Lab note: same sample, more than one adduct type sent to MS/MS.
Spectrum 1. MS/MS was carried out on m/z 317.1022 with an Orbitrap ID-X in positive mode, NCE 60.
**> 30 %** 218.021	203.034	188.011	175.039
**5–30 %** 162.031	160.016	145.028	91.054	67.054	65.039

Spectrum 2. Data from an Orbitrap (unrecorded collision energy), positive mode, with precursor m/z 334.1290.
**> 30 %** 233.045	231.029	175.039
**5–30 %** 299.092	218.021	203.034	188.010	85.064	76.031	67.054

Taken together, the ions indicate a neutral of 316.0949 from 317.1022 as [M+H]+, 316.0952 from 334.1290 as [M+NH4]+.
Formula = C17H16O6
Fragments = from the [M+H]+ precursor, 218.021 C11H6O5+, 203.034 C11H7O4+, 188.011 C10H4O4+, 175.039 C10H7O3+, 67.054 C5H7+
Class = Furanocoumarins
Np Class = Shikimates and Phenylpropanoids > Coumarins
Smiles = o1c(=O)ccc2c(OC)c3ccoc3c(OCC3OC3(C)C)c12
Name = Byakangelicol
